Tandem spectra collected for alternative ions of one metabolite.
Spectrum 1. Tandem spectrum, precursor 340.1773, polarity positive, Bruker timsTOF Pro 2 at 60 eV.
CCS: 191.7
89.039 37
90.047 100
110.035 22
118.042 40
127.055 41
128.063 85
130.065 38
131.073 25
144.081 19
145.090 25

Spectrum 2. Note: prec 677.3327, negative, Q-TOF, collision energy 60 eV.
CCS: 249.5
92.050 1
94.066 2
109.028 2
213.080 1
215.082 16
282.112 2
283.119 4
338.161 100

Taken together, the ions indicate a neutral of 339.1700 from 340.1773 as [M+H]+; 339.1700 from 677.3327 as [2M-H]-.
{"formula": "C18H21N5O2", "fragments": "from the [2M-H]- precursor, 338.161 C18H20N5O2-, 283.119 C15H15N4O2-, 215.082 C12H11N2O2-", "smiles": "Cc1n[nH]nc1C(=O)N(Cc1ccc(C(=O)NC2CC2)cc1)C1CC1"}
